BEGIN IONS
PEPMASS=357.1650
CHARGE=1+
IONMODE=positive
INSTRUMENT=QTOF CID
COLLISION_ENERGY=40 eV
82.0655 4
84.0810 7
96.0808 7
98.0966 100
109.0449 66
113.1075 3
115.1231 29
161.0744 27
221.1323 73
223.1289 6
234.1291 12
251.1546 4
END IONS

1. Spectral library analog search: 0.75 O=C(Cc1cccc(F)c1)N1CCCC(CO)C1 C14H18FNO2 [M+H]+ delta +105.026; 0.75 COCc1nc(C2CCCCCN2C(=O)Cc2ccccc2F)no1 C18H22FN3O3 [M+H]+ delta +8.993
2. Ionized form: [M+H]+
3. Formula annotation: C17H25FN2O3S
4. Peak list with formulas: 234.1291 C14H17FNO+; 161.0744 C6H13N2OS+; 115.1231 C6H15N2+; 109.0449 C7H6F+; 98.0966 C6H12N+; 96.0808 C6H10N+; 84.0810 C5H10N+; 82.0655 C5H8N+
5. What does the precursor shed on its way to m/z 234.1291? C3H9NO2S
6. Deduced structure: CC(C)S(=O)(=O)NCC1CCCN(C(=O)Cc2cccc(F)c2)C1
